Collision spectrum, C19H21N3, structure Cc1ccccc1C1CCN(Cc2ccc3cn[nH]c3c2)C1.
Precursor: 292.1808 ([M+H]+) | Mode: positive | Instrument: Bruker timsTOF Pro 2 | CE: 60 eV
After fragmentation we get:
strong (>30%): 77.0390 131.0614
medium (5-30%): 102.0472 103.0548 104.0508
weak (<5%): 78.0339
